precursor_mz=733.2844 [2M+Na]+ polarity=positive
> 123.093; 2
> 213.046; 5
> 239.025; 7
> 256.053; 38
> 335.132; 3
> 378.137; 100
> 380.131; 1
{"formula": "C18H21N5OS", "fragments": "378.137 C18H21N5NaOS+, 256.053 C11H11N3NaOS+, 239.025 C11H8N2NaOS+", "rdbe": "11", "groups": "urea, benzene ring, pyrazole, thiazole", "smiles": "Cc1c(C(C)NC(=O)NCc2nc(-c3ccccc3)cs2)cnn1C", "instrument": "Bruker timsTOF Pro 2", "collision_energy": "60 eV", "ccs": "256.1"}
